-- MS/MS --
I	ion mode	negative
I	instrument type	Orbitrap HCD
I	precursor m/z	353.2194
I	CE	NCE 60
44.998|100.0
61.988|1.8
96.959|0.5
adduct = [M+HCOO]-
formula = C16H28N4O2
smiles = CCCCn1ncc(NC(=O)NCC2CCOC(C)C2)c1C
